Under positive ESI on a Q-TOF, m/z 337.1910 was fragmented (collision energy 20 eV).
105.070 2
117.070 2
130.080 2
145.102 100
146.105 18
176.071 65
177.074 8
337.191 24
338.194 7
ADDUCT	[M+H]+
CANDIDATE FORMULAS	C21H24N2O2 (-0.2 ppm), C13H25F5N2O2 (+0.3 ppm), C11H22F2N8O2 (+1.0 ppm), C14H21FN8O (+4.4 ppm), C20H29ClO2 (-5.6 ppm); 30 CHNOPSFCl formulas within 10 ppm
FORMULA	C21H24N2O2
SMILES	CC(=O)NCc1ccc(C(=O)NC(c2ccc(C)cc2)C2CC2)cc1
NAME	N-[cyclopropyl(4-methylphenyl)methyl]-4-(acetamidomethyl)benzamide
